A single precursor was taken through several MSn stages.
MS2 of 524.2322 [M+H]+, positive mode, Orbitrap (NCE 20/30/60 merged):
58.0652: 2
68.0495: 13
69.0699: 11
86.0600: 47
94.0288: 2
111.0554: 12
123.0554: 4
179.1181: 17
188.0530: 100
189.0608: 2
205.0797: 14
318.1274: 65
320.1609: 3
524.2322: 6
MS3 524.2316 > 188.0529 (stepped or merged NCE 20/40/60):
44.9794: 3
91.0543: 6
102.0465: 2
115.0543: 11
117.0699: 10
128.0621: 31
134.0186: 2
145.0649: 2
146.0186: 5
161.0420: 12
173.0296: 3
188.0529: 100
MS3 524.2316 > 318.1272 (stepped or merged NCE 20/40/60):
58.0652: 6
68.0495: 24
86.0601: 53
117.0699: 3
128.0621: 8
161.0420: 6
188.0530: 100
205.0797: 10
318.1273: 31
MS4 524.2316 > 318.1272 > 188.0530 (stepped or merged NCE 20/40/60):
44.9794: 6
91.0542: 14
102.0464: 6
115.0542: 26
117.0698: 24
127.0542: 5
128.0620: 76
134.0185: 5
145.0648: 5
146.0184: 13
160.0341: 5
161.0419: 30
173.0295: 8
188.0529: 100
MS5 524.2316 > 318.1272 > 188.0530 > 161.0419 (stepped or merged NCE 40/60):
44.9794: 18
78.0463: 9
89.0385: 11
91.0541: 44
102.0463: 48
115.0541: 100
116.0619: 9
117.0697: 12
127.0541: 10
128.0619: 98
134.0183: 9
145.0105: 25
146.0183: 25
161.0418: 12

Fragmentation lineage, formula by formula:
C27H34N5O4S+ -(C16H24N4O4)-> C11H10NS+
C27H34N5O4S+ -(C11H14N2O2)-> C16H20N3O2S+ -(C5H10N2O2)-> C11H10NS+ -(CHN)-> C10H9S+
Which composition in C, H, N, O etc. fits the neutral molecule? C27H33N5O4S. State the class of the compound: Organic acids and derivatives > Carboxylic acids and derivatives > Amino acids, peptides, and analogues. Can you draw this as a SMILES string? Cc1ncsc1-c1ccc(CNC(=O)C2CC(O)CN2C(=O)C(NC(=O)C2(C#N)CC2)C(C)(C)C)cc1.
